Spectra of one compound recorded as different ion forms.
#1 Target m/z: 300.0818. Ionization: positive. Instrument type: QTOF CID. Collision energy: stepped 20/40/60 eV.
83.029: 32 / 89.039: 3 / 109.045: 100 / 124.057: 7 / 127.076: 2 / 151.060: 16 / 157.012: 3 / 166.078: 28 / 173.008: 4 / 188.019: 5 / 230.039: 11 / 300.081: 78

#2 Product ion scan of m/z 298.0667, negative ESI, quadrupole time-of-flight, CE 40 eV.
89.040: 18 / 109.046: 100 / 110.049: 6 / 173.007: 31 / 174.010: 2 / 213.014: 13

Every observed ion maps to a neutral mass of 299.0745 from 300.0818 as [M+H]+; 299.0740 from 298.0667 as [M-H]-.
Proposed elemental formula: C12H14FN3O3S
Fragmentation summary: from the [M-H]- precursor, 173.007 C7H6FO2S-, 109.046 C7H6F-, 89.040 C7H5-
Compound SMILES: Cc1c(F)cccc1S(=O)(=O)Nc1noc(C(C)C)n1
